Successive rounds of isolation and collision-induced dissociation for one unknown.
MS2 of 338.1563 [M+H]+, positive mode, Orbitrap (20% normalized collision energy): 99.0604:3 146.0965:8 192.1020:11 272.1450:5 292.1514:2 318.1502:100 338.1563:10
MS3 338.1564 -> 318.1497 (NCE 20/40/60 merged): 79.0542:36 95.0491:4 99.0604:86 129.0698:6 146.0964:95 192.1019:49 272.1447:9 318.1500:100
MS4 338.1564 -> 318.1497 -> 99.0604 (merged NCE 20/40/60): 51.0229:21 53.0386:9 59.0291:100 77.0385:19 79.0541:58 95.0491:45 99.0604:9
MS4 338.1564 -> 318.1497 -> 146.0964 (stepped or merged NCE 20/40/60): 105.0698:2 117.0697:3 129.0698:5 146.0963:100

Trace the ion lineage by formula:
C18H22F2NO3+ -(FH)-> C18H21FNO3+ -(C12H13NO3)-> C6H8F+
C18H22F2NO3+ -(FH)-> C18H21FNO3+ -(C8H9FO3)-> C10H12N+
Formula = C18H21F2NO3
Smiles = O=C(C1CCC(F)(F)CC1)N1CCC(C(=O)O)(c2ccccc2)C1
